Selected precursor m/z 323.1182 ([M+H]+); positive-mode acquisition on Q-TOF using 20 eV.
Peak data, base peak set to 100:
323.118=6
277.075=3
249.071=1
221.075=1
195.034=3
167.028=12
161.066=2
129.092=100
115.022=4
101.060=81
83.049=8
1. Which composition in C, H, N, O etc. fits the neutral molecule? C14H18N4O3S
2. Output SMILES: CCOC(=O)CCC(C)Sc1nnnn1-c1ccc(O)cc1
3. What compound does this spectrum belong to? ethyl 4-{[1-(4-hydroxyphenyl)-1H-1,2,3,4-tetrazol-5-yl]sulfanyl}pentanoate
